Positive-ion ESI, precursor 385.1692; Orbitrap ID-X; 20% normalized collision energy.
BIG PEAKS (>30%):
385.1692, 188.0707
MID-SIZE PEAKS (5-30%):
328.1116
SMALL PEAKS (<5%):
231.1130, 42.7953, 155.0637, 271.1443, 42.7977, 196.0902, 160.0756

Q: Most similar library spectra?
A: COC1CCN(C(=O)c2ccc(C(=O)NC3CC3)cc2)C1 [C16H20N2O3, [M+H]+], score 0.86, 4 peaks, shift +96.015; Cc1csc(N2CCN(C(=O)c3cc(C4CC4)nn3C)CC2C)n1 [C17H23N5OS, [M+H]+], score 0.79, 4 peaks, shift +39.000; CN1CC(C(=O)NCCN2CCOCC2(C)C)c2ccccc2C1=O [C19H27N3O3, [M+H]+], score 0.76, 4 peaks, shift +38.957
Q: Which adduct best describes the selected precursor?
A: [M+H]+
Q: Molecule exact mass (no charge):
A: 384.1620
Q: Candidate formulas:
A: C20H24N4O2S (-0.2 ppm), C12H25F5N4O2S (+0.2 ppm), C12H28N6O4S2 (+1.5 ppm), C9H24ClF3N8O3 (+1.9 ppm), C18H29N2O3PS (-4.5 ppm); 49 CHNOPSFCl formulas within 5 ppm
Q: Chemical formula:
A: C20H24N4O2S
Q: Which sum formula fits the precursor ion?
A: C20H25N4O2S+
Q: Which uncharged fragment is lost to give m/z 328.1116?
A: C3H7N
Q: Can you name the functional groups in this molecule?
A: amide; benzene ring; piperazine; thiazole
Q: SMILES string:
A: Cc1csc(N2CCN(C(=O)c3ccc(C(=O)NC4CC4)cc3)CC2C)n1
